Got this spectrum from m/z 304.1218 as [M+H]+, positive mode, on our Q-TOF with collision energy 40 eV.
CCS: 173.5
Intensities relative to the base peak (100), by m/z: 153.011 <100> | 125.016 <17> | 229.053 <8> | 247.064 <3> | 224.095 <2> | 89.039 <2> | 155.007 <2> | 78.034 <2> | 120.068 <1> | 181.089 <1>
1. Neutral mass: 303.1138
2. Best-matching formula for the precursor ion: C16H19ClN3O+
3. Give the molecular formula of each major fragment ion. 229.053 C13H10ClN2+, 153.011 C8H6ClO+, 125.016 C7H6Cl+
4. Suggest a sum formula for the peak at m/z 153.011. C8H6ClO+
5. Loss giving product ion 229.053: C3H9NO
6. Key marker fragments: 125.016 = chlorobenzyl
7. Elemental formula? C16H18ClN3O
8. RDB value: 9
9. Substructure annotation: amide; tertiary amine; benzene ring; pyridine; aryl chloride
10. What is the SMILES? c1cc(C)cc(Cl)c1C(=O)Nc1cc(CN(C)C)ccn1
